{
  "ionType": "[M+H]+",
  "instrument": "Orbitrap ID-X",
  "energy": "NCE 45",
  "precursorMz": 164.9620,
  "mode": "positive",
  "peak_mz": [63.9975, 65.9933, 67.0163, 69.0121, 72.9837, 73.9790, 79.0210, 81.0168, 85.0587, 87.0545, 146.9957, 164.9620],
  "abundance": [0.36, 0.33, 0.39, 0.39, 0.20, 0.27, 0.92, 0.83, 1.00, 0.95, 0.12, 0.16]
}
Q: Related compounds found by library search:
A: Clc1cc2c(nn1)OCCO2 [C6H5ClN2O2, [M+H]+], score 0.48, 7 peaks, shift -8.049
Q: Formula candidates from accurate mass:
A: C4H2Cl2N2O (+1.9 ppm), C3H2ClN2O2P (+2.9 ppm)
Q: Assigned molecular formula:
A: C4H2Cl2N2O
